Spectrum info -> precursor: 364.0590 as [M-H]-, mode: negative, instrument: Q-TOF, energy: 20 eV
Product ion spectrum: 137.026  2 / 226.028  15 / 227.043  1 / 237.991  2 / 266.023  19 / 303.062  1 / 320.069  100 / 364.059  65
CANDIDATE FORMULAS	C17H16ClNO6 (-0.9 ppm), C9H18Cl2FN5O5 (-1.7 ppm), C9H19ClF2N5O2PS (+2.5 ppm), C11H20Cl2F2N3O2P (+6.7 ppm), C18H14F3NO2S (-9.5 ppm); 134 CHNOPSFCl formulas within 10 ppm
FORMULA	C17H16ClNO6
FRAGMENTS	320.069 C16H15ClNO4-, 226.028 C10H9ClNO3-
NEUTRAL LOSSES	CO2 (carbon dioxide) to 320.069
SMILES	Cc1oc(CN(C)C(=O)c2cc(Cl)c3c(c2)OCCO3)cc1C(=O)O
